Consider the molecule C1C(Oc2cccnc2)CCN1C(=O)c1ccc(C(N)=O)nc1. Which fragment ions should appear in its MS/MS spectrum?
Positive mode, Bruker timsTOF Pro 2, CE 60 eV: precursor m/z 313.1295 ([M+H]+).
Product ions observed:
tall [over 30%]: 78.034 [C5H4N+],96.045 [C5H6NO+]. medium [5 to 30%]: 68.050 [C4H6N+],104.013 [C6H2NO+],120.045 [C7H6NO+],121.041 [C6H5N2O+],149.035 [C7H5N2O2+]. short [up to 5%]: 92.050 [C6H6N+],116.050 [C8H6N+],133.052,163.051 [C8H7N2O2+].
Ion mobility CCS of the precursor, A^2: 165.3
